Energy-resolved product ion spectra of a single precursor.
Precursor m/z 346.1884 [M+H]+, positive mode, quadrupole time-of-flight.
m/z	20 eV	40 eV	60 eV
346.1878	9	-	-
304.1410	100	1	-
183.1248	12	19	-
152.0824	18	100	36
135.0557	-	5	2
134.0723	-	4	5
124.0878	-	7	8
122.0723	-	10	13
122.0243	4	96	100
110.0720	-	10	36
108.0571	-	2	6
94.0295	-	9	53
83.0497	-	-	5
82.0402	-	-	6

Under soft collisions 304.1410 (C14H18N5O3+) leads; under hard collisions 122.0243 (C6H4NO2+) leads.
Peak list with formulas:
304.1410 C14H18N5O3+, 183.1248 C8H15N4O+, 152.0824 C7H10N3O+, 122.0723 C6H8N3+, 122.0243 C6H4NO2+, 110.0720 C5H8N3+, 94.0295 C5H4NO+
Neutral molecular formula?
C17H23N5O3
Suggested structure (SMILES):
CC(C)Oc1ncccc1C(=O)N(C)CC1OCCC1c1ncn[nH]1
